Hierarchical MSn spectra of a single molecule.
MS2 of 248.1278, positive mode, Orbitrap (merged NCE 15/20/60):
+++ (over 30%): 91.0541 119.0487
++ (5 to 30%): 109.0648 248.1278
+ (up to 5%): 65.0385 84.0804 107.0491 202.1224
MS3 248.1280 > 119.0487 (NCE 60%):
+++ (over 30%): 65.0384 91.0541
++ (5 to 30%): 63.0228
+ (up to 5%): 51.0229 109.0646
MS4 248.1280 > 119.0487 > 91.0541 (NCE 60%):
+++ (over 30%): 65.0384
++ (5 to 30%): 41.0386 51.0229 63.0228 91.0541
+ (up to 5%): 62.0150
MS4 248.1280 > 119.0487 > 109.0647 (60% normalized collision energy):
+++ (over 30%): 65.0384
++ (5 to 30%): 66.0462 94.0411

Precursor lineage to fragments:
C14H18NO3+ -(C6H11NO2)-> C8H7O+ -(CO)-> C7H7+
ADDUCT	[M+H]+
FORMULA	C14H17NO3
NAME	1-(2-METHYLBENZOYL)PIPERIDINE-2-CARBOXYLIC ACID
SMILES	O=C(c1ccccc1C)N1CCCCC1C(=O)O
